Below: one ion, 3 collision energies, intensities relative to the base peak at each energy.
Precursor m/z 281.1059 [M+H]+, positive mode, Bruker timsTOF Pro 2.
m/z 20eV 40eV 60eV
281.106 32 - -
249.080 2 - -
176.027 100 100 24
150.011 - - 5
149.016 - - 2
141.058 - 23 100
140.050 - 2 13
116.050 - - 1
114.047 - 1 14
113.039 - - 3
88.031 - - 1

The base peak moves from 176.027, C10H7ClN+, at the lowest energy to 141.058, C10H7N+, at the highest.
Q: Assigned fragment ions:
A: 176.027 C10H7ClN+, 141.058 C10H7N+, 140.050 C10H6N+
Q: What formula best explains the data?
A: C14H17ClN2O2
Q: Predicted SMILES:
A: c1cc(Cl)c2cccnc2c1CNC(CO)COC
